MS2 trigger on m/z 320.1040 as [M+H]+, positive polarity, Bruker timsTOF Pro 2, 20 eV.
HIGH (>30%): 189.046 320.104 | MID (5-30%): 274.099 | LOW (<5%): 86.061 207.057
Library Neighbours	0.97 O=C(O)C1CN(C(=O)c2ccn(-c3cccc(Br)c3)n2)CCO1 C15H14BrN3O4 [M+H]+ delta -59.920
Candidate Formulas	C15H14FN3O4 (-0.3 ppm), C11H18F4NO3P (+2.1 ppm), C9H23FN3O2PS2 (+4.4 ppm), C11H24ClFNO2PS (+9.2 ppm); 62 CHNOPSFCl formulas within 10 ppm
Formula	C15H14FN3O4
Fragments	274.099 C14H13FN3O2+, 189.046 C10H6FN2O+, 86.061 C4H8NO+
Smiles	O=C(O)C1CN(C(=O)c2ccn(-c3ccccc3F)n2)CCO1
